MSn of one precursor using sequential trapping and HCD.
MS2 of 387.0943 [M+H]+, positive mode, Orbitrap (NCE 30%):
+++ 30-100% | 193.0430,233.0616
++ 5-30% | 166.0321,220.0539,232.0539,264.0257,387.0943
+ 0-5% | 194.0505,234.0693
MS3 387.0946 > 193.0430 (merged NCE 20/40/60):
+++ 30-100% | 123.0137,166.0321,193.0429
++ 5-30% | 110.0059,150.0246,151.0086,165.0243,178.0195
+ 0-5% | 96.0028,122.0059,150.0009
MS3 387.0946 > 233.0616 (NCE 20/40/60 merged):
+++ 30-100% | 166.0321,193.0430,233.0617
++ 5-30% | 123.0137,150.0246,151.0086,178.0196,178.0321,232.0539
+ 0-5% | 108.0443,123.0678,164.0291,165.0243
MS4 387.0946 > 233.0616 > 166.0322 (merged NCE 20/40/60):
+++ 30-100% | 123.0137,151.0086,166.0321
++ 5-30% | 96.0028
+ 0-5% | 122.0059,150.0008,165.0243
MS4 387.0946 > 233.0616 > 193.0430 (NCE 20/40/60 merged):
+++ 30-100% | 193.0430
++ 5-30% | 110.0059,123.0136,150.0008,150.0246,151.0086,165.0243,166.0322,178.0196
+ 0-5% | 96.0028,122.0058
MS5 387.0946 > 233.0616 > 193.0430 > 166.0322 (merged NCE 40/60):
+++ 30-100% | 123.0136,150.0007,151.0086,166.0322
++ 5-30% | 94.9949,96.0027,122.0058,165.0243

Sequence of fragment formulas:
C18H19N4O2S2+ -(C9H10N2OS)-> C9H9N2OS+
C18H19N4O2S2+ -(C7H8NOS)-> C11H11N3OS+ -(C3H3N2)-> C8H8NOS+
C18H19N4O2S2+ -(C7H8NOS)-> C11H11N3OS+ -(C2H2N)-> C9H9N2OS+ -(CHN)-> C8H8NOS+
- Empirical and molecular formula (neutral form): C18H18N4O2S2
- What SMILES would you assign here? COc1ccc2c(c1)SCC(NNC1=Nc3ccc(OC)cc3SC1)=N2
- Name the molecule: 7-methoxy-3-[2-(7-methoxy-2H-1,4-benzothiazin-3-yl)hydrazino]-2H-1,4-benzothiazine
